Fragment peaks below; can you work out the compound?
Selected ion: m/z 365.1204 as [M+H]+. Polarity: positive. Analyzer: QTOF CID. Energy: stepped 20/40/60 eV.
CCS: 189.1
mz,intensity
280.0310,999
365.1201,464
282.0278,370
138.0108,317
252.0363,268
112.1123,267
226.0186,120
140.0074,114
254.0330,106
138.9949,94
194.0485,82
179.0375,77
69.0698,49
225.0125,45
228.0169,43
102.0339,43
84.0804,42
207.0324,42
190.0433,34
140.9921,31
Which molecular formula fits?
C17H21ClN4OS
Propose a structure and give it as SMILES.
CC(Sc1nnc(-c2ccccc2Cl)n1C)C(=O)NC1CCCC1
